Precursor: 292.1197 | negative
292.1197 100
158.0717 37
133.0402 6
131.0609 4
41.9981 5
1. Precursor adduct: [M-H]-
2. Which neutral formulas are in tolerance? C8H16F5N5O (-1.8 ppm), C15H19NO5 (+2.2 ppm), C16H15N5O (-2.3 ppm), C8H17ClFN9 (-3.3 ppm); 11 CHNOPSFCl formulas within 5 ppm
3. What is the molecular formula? C16H15N5O
4. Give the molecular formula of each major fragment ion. 158.0717 C9H8N3-; 133.0402 C7H5N2O-; 41.9981 CNO-
5. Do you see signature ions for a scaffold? 41.9981 = cyanate
6. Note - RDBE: 12
7. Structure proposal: Cc1cc(NC(=O)c2cncc(-c3cnn(C)c3)c2)ccn1
8. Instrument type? Orbitrap ID-X
9. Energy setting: stepped or merged NCE 20/45/60
